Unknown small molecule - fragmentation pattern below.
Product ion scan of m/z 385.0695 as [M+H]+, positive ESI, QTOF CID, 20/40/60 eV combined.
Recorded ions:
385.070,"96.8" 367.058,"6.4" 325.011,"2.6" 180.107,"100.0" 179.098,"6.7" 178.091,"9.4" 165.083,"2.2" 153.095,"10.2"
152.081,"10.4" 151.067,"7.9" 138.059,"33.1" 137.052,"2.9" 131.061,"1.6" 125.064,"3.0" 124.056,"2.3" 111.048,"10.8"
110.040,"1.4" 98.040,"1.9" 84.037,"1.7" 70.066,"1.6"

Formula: C16H17FN2O4S2
Smiles: c1(F)cc(NS(=O)(=O)c2cc(C(=O)O)sc2C)cc(N2CCCC2)c1
